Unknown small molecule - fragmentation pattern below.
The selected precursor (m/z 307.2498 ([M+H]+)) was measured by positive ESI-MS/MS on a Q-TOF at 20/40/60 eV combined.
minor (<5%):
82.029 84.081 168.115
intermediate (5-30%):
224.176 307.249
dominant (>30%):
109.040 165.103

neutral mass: 306.2420
diagnostic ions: 84.081 = tetrahydropyridinium (piperidine type)
formula: C17H30N4O
smiles: O=C(c1cnn(CC(C)C)c1C)N(CCC)C1CCNCC1
